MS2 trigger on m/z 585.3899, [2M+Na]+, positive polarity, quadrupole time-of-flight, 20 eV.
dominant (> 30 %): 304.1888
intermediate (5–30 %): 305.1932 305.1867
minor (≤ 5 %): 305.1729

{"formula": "C16H27NO3", "rdbe": "4"}
